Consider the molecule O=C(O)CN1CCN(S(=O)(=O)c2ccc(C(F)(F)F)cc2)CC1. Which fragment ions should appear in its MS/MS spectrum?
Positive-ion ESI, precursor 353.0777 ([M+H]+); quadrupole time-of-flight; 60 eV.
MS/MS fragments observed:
strong (>30%): 99.093 [C5H11N2+] 102.056 [C4H8NO2+]
medium (5-30%): 70.067 [C4H8N+] 74.061 [C3H8NO+] 83.062 [C4H7N2+] 84.069 [C4H8N2+] 97.077 [C5H9N2+] 145.027 [C7H4F3+]
